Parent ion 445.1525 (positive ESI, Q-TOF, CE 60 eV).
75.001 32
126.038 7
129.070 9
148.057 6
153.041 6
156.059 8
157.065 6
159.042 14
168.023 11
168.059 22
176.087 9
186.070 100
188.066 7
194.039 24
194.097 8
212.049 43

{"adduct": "[M+H]+", "formula": "C19H23F3N4O3S", "precursor_ion": "C19H24F3N4O3S+", "smiles": "c1cccc(CC(CO)CNC(=O)Nc2nnc(C3CCOCC3)s2)c1C(F)(F)F"}
